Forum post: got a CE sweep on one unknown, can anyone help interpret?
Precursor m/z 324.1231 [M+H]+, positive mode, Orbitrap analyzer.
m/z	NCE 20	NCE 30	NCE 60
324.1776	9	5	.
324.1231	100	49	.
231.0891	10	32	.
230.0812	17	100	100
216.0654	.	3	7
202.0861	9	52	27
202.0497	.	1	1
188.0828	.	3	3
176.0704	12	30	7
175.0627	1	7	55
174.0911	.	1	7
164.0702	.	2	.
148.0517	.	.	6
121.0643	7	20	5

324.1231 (C19H18NO4+) is most intense at low collision energy but is overtaken by 230.0812 (C13H12NO3+) at high collision energy.
Formula	C19H17NO4
Smiles	c1cc(NC(=O)C(C)Oc2ccccc2)cc2oc(=O)cc(C)c12
